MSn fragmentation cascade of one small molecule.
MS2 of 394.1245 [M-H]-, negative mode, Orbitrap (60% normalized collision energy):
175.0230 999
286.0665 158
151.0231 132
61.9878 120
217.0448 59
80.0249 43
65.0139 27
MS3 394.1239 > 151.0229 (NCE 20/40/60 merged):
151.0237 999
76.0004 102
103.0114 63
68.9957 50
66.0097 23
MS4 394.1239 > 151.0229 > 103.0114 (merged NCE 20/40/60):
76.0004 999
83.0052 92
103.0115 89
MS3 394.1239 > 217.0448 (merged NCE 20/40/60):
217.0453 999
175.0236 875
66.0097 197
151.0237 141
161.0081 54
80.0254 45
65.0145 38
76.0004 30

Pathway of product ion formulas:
C16H15F3N7O2- -(C10H11NO2)-> C6H4F3N6-
FORMULA: C16H16F3N7O2
SMILES: Cc1nc(C(=O)NC(CO)Cc2ccccc2)nn1-c1n[nH]c(C(F)(F)F)n1
